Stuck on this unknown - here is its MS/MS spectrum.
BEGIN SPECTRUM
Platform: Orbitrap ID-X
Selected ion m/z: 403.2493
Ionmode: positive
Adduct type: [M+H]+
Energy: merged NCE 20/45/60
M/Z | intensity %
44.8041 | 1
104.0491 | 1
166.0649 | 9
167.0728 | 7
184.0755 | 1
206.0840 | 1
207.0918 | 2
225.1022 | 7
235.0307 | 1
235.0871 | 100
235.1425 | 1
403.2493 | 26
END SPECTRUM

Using [M+H]+, the arithmetic 403.2493 - 1.0073 gives 402.2420 Da for M.
We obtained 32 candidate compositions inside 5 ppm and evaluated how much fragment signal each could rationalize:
C25H30N4O +0.2 ppm, 99%
C17H32ClFN8 -0.6 ppm, 91%
C19H35ClF4N2 -1.2 ppm, 78%
C12H29F3N10O2 -1.7 ppm, 91%
Scoring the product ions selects C25H30N4O (mass error +0.2 ppm, RDBE 13).
Taking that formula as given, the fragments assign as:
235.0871 C15H11N2O+, loss of C10H20N2
225.1022 C14H13N2O+, loss of C11H18N2
The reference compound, Cc1nc2cc(C(=O)N3CCCC(C4CCCNC4)C3)ccc2n1-c1ccccc1, has the formula C25H30N4O.
